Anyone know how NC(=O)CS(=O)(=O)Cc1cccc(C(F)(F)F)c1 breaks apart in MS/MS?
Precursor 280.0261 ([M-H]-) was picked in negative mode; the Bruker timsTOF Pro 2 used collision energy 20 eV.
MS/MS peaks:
120.984 -> 100
153.052 -> 17
173.058 -> 69
196.057 -> 3
199.037 -> 3
216.064 -> 40
237.021 -> 13
280.027 -> 75
CCS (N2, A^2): 153.9
